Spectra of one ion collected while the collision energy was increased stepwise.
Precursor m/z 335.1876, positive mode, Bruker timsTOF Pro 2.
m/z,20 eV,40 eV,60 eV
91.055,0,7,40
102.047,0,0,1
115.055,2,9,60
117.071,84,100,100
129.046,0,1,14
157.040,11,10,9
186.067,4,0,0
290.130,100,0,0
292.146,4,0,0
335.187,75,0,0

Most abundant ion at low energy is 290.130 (C18H16N3O+); at high energy it is 117.071 (C9H9+).
- Which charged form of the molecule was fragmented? [M+H]+
- Composition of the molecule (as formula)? C20H22N4O
- Report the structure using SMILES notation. CN(C)Cc1ccc(CCNC(=O)c2ccc3nccnc3c2)cc1
